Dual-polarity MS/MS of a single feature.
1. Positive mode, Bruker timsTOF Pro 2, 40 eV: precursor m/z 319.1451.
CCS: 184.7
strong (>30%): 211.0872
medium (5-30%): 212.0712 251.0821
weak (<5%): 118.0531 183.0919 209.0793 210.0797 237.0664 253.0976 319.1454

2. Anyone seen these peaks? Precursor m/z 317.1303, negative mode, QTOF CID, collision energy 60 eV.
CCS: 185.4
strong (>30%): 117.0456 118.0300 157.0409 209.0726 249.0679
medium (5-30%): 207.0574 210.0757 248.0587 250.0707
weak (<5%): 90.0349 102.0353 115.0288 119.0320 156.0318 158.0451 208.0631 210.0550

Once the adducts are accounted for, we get 318.1378 from 319.1451 as [M+H]+, 318.1376 from 317.1303 as [M-H]-.
Formula	C20H18N2O2
Fragments	from the [M+H]+ precursor, 251.0821 C15H11N2O2+, 211.0872 C13H11N2O+, 210.0797 C13H10N2O+
Smiles	O=C(CC1C=CCC1)Nc1ccc(-c2nc3ccccc3o2)cc1
